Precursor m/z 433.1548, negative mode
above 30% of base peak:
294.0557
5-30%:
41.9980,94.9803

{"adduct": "[M-H]-", "candidate_formulas": "C20H26N4O5S (-0.7 ppm), C13H32ClN6O4PS (-2.6 ppm), C15H30O14 (-3.4 ppm), C17H28Cl2N6O3 (+4.8 ppm); 101 CHNOPSFCl formulas within 5 ppm", "formula": "C20H26N4O5S", "smiles": "CC1CCC(NC(=O)c2nnc(-c3ccc(S(=O)(=O)N4CCOCC4)cc3)o2)CC1", "name": "N-(4-METHYLCYCLOHEXYL)-5-[4-(MORPHOLINE-4-SULFONYL)PHENYL]-1,3,4-OXADIAZOLE-2-CARBOXAMIDE", "instrument": "Orbitrap ID-X", "collision_energy": "15% (normalized)"}
